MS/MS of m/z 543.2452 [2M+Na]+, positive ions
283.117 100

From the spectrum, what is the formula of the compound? C13H16N4O2. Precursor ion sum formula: C26H32N8NaO4+. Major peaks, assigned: 283.117 C13H16N4NaO2+. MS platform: Bruker timsTOF Pro 2. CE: 40 eV. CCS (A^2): 223.5.
